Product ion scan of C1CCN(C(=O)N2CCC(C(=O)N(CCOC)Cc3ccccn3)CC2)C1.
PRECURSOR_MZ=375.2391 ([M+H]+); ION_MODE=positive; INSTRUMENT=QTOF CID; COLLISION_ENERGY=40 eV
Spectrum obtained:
(304.166,61%)
(272.140,28%)
(193.098,51%)
(167.118,100%)
(135.092,37%)
(110.061,14%)
(98.061,56%)
(92.050,16%)
Ion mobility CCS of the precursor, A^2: 185.3
